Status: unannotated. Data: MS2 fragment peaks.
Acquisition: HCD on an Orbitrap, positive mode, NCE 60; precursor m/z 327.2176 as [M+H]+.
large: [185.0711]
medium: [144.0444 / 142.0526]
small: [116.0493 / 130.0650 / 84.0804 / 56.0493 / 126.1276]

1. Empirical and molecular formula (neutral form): C19H26N4O
2. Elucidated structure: CC(C)N1CCC(NC(=O)c2cn(C)nc2-c2ccccc2)CC1
